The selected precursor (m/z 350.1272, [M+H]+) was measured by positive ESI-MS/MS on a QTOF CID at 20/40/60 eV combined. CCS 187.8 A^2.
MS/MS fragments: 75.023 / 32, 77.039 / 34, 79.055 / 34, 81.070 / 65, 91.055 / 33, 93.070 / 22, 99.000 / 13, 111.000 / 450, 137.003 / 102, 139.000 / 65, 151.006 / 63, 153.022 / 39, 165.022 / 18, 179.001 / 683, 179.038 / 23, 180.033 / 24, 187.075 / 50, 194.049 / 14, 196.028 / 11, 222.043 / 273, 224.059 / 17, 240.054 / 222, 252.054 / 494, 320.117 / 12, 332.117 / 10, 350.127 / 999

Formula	C17H20ClN3O3
Diagnostic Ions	77.039 = phenyl
Smiles	Clc1cccc(-c2nnc(N3CCOC4(CCOCC4)CC3)o2)c1
Name	10-[5-(3-chlorophenyl)-1,3,4-oxadiazol-2-yl]-3,7-dioxa-10-azaspiro[5.6]dodecane
